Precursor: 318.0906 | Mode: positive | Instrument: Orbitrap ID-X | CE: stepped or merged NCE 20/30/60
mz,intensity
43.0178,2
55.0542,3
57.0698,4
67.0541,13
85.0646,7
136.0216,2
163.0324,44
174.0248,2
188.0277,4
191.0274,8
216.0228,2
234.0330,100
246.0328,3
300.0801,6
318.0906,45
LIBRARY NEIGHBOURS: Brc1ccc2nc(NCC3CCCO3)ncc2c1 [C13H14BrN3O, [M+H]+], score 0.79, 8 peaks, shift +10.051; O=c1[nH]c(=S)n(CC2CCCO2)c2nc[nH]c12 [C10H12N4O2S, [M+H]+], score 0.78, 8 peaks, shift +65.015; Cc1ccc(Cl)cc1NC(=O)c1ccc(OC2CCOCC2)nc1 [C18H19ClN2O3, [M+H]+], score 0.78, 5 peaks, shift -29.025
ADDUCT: [M+H]+
NEUTRAL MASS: 317.0834
FORMULA: C15H15N3O3S
PRECURSOR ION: C15H16N3O3S+
SMILES: Cn1c(=O)n(CC2CCCO2)c(=O)c2c3cccnc3sc21
